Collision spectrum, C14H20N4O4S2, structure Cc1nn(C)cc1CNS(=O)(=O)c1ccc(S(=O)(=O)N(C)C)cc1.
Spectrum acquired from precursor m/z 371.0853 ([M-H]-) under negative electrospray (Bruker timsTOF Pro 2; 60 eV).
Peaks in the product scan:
m/z	rel. int.
76.031	6
77.965	7
91.040	7
92.029	5
92.050	11
93.035	6
95.061	57
107.037	42
120.046	7
139.993	10
141.002	8
155.005	87
156.012	100
199.112	26
214.099	83
262.070	5
CCS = 185.3
